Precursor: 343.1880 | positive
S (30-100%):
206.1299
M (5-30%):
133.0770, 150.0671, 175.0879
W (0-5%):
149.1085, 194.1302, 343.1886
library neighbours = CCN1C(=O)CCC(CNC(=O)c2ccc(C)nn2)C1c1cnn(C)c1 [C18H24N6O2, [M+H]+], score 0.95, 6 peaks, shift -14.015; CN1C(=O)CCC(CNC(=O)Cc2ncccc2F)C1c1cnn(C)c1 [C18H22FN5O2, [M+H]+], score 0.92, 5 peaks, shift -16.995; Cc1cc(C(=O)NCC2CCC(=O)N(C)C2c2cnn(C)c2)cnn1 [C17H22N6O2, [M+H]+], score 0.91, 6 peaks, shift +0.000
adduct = [M+H]+
neutral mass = 342.1804
candidate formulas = C17H22N6O2 (+0.9 ppm), C12H23ClN10 (+3.4 ppm), C15H21F3N6 (+8.0 ppm); 45 CHNOPSFCl formulas within 10 ppm
formula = C17H22N6O2
precursor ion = C17H23N6O2+
fragments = 206.1299 C11H16N3O+; 150.0671 C7H8N3O+; 133.0770 C8H9N2+
name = 6-methyl-N-{[(2S,3R)-1-methyl-2-(1-methyl-1H-pyrazol-4-yl)-6-oxopiperidin-3-yl]methyl}pyridazine-3-carboxamide
smiles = Cc1ccc(C(=O)NCC2CCC(=O)N(C)C2c2cnn(C)c2)nn1
instrument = Bruker timsTOF Pro 2
collision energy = 20 eV
ccs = 181.9
